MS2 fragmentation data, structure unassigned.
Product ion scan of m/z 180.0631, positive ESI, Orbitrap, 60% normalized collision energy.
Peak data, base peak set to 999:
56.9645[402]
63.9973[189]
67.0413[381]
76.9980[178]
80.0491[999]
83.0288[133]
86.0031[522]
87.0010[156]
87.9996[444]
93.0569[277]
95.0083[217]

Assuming [M+H-H2O]+, subtracting the adduct gives 180.0631 + 17.0033 = 197.0664 Da for the neutral.
At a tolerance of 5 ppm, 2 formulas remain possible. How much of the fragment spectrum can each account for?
C7H10F3NO2 +0.1 ppm, 71%
C5H15N3OS2 +3.7 ppm, 14%
For C7H10F3NO2, m/z 87.9996 corresponds to C3F2N+; C5H15N3OS2 offers no such fragment.
Top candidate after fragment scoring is C7H10F3NO2 at +0.1 ppm with RDBE 2.
Assign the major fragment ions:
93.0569 C6H7N+, loss of CH2F3O
87.9996 C3F2N+, loss of C4H9FO
80.0491 C5H6N+, loss of C2H3F3O
67.0413 C4H5N+, loss of C3H4F3O
What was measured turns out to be O=C(O)C1CCN(CC(F)(F)F)C1, i.e. C7H10F3NO2.
Isomeric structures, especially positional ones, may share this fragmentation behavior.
